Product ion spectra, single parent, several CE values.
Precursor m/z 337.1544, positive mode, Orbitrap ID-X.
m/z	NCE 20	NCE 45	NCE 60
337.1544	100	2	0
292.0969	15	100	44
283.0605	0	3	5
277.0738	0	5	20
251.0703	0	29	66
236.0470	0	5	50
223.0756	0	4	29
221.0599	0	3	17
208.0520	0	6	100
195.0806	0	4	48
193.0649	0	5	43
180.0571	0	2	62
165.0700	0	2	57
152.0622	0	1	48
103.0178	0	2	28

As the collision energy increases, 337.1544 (C20H21N2O3+) gives way to 208.0520 (C14H8O2+) as the dominant ion.
- Ion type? [M+H]+
- Formula: C20H20N2O3
- Compound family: Organooxygen compounds / Carbonyl compounds
- Propose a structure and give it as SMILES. COc1ccc2occ(C(=O)c3ccc(N=C(C)N(C)C)cc3)c2c1
